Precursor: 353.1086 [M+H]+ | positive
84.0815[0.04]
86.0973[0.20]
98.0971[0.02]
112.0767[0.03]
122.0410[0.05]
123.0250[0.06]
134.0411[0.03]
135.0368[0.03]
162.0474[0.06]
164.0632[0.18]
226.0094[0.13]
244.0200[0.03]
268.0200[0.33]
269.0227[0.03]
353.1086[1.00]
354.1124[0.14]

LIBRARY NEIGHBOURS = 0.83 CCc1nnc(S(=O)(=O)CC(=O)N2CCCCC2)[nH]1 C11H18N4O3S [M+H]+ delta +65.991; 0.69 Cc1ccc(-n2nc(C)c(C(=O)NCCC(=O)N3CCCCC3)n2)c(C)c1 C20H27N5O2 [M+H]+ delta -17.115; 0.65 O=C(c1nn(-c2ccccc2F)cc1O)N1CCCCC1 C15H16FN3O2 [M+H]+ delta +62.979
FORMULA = C15H17FN4O3S
SMILES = O=C(CS(=O)(=O)c1nnc(-c2ccccc2F)[nH]1)N1CCCCC1
INSTRUMENT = Bruker timsTOF Pro 2
COLLISION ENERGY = stepped 20/40/60 eV
CCS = 178.6
